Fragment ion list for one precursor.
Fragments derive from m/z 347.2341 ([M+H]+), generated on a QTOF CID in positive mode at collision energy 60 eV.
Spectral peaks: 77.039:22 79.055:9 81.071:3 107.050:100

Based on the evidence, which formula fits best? C20H30N2O3
Name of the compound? N-(1-cyclopropylethyl)-2-[(4-hydroxycyclohexyl)[(3-hydroxyphenyl)methyl]amino]acetamide
Candidate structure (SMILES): CC(NC(=O)CN(Cc1cccc(O)c1)C1CCC(O)CC1)C1CC1
